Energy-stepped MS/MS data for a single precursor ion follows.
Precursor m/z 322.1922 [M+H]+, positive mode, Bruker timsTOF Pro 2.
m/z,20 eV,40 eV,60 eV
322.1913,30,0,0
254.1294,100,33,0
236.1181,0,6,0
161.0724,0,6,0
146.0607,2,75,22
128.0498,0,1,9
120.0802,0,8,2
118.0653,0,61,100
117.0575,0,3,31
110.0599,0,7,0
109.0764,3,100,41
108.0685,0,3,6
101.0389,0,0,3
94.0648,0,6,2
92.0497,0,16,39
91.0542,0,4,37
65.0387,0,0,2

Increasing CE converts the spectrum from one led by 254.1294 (C15H16N3O+) to one led by 118.0653 (C8H8N+).
formula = C20H23N3O
smiles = O=C(Nc1cccc(NC2CCCC2)c1)C1CC1c1cccnc1
